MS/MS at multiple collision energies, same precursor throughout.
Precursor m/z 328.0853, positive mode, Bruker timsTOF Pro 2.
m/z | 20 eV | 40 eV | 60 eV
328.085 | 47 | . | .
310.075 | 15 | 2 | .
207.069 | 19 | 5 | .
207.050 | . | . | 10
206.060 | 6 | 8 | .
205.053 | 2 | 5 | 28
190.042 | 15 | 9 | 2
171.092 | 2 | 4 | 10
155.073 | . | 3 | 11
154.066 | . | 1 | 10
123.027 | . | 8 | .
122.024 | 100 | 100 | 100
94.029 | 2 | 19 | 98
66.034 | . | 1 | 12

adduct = [M+H]+
fragments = 310.075 C17H13ClN3O+; 207.069 C11H12ClN2+; 205.053 C11H10ClN2+; 190.042 C11H9ClN+; 171.092 C11H11N2+; 155.073 C11H9N+; 154.066 C11H8N+; 122.024 C6H4NO2+
formula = C17H14ClN3O2
smiles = O=C(c1cccnc1O)N1CCn2c(cc3ccc(Cl)cc32)C1
